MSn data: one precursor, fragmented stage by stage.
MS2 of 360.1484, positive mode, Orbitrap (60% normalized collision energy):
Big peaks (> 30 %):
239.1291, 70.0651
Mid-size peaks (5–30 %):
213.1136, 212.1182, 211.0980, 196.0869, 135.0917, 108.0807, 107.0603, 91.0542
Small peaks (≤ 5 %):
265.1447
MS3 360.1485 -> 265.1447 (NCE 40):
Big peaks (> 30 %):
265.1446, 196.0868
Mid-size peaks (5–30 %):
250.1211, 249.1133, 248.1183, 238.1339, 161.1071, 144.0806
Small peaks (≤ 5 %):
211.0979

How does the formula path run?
C17H22N5O2S+ -(CH5NO2S)-> C16H17N4+
1. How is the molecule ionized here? [M+H]+
2. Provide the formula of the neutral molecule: C17H21N5O2S
3. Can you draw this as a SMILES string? CS(=O)(=O)NC1CC(Nc2nc(-c3cccnc3)nc3c2CCC3)C1
